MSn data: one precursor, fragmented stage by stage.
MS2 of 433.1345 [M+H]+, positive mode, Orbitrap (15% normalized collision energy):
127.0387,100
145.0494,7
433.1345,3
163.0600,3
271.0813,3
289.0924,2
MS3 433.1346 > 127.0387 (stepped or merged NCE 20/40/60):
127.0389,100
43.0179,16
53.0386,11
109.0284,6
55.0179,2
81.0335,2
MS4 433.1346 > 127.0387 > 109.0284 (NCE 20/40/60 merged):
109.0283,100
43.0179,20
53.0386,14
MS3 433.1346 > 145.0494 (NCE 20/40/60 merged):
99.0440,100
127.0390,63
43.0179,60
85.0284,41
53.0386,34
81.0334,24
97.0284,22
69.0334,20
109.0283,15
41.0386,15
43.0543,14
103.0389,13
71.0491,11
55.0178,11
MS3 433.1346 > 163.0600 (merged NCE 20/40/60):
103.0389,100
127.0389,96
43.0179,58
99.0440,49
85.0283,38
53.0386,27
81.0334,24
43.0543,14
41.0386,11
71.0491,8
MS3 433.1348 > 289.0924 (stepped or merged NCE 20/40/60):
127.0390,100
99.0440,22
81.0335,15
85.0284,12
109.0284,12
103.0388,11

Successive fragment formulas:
C18H25O12+ -(C12H18O9)-> C6H7O3+ -(H2O)-> C6H5O2+
C18H25O12+ -(C12H16O8)-> C6H9O4+
C18H25O12+ -(C12H14O7)-> C6H11O5+
C18H25O12+ -(C6H8O4)-> C12H17O8+
Formula: C18H24O12
Class: Lipids and lipid-like molecules > Saccharolipids
Smiles: c1coc(C)c(OC2OC(COC(=O)CC(C)(O)CC(=O)O)C(O)C(O)C2O)c1=O
Name: Licoagroside B
